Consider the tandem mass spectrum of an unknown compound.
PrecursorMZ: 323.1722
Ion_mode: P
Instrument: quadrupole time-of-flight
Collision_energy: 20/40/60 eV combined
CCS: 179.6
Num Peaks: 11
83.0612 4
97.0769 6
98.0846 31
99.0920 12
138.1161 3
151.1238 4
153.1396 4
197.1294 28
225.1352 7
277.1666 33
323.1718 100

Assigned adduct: [M+H]+. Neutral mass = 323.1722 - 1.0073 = 322.1649 Da.
10 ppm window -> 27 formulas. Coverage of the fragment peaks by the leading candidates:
C15H22N4O4 +2.5 ppm, 100%
C13H19FN8O -5.2 ppm, 100%
C10H23ClN8O2 +5.2 ppm, 100%
C9H23N8O3P +5.7 ppm, 100%
C10H20F2N8O2 -8.7 ppm, 100%
Parsimony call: C15H22N4O4 (+2.5 ppm, RDBE 7) beats C13H19FN8O, which covers the fragments equally but needs more heteroatom kinds.
Proposed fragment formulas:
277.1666 C14H21N4O2+, loss of formic acid (or H2O + CO) (CH2O2)
225.1352 C10H17N4O2+, loss of C5H6O2
197.1294 C10H17N2O2+, loss of C5H6N2O2
153.1396 C9H17N2+, loss of C6H6N2O4
99.0920 C5H11N2+, loss of C10H12N2O4
98.0846 C5H10N2+, loss of C10H13N2O4
97.0769 C5H9N2+, loss of C10H14N2O4
Fragment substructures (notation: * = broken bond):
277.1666 *C(C1CC1)N1CCN(CC(=O)Nc2cc(C)on2)CC1
225.1352 *N1CCN(CC(=O)Nc2cc(C)on2)CC1
197.1294 *CN1CCN(C(C(=O)O)C2CC2)CC1
153.1396 *CN1CCN(C(*)C2CC2)CC1
Structure: N1(CC(=O)Nc2cc(C)on2)CCN(C(C(=O)O)C2CC2)CC1 (C15H22N4O4).
